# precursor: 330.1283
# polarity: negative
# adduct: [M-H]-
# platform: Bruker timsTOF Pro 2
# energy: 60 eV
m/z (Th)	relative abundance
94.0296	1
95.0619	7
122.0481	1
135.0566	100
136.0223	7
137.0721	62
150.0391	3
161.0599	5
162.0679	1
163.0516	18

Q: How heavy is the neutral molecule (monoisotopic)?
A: 331.1354
Q: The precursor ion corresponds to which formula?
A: C17H20N3O2S-
Q: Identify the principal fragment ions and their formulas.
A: 163.0516 C8H7N2O2-; 150.0391 C8H8NS-; 137.0721 C7H9N2O-; 135.0566 C7H7N2O-; 95.0619 C5H7N2-
Q: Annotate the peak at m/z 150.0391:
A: C8H8NS-
Q: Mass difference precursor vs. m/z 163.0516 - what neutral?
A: C9H13NS
Q: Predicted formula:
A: C17H21N3O2S
Q: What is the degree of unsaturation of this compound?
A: 9
Q: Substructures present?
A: amide, thioether, benzene ring, pyrimidine
Q: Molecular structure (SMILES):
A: S(C)c1ccc(C(C)NC(=O)Cc2c(C)nc(C)[nH]c2=O)cc1
